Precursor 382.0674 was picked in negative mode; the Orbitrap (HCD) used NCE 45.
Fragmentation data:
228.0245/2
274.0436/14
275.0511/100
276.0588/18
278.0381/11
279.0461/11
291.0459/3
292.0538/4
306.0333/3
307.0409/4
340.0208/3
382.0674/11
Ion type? [M-H]-
MolecularFormula: C19H17N3O2S2
Report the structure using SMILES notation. CC(C)S(=O)(=O)c1ccc2nccc(Nc3ccc4scnc4c3)c2c1
